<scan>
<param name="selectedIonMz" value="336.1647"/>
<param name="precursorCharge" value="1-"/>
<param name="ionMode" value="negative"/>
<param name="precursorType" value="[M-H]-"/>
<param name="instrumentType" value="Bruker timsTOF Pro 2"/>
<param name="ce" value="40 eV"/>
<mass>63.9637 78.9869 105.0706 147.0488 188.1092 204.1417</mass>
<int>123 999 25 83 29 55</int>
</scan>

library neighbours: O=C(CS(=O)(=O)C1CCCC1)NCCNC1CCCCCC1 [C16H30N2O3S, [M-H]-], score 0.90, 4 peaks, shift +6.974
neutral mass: 337.1712
candidate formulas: C18H27NO3S (+2.4 ppm), C15H26ClF2N3O (-3.8 ppm), C11H21F6N5 (+5.5 ppm); 28 CHNOPSFCl formulas within 10 ppm
formula: C18H27NO3S
fragments: 147.0488 C6H11O2S-, 78.9869 CH3O2S-, 63.9637 O2S-
smiles: Cc1ccc(C(C)(C)CNC(=O)CS(=O)(=O)C2CCCC2)cc1
